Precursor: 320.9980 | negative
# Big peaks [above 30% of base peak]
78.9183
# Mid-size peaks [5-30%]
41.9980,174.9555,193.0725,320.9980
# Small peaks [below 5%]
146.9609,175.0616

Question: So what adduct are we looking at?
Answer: [M-H]-
Question: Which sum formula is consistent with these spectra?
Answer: C12H11BrN4O2
Question: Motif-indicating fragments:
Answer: 78.9183 = bromide; 41.9980 = cyanate
Question: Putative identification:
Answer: 5-bromo-N-[1-(pyrazin-2-yl)azetidin-3-yl]furan-2-carboxamide
Question: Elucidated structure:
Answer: N1(c2cnccn2)CC(NC(=O)c2ccc(Br)o2)C1
Question: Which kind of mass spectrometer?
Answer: Orbitrap ID-X
Question: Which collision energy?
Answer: stepped or merged NCE 20/30/60
